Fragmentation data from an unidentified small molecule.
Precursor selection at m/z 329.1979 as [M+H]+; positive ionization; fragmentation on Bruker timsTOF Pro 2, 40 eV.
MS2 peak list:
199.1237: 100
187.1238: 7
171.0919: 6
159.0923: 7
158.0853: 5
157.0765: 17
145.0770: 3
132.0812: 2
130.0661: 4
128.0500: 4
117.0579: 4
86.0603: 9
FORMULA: C18H24N4O2
SMILES: CC(C)c1nn(-c2ccccc2)cc1CNC(=O)C1COCCN1
NAME: N-{[1-phenyl-3-(propan-2-yl)-1H-pyrazol-4-yl]methyl}morpholine-3-carboxamide
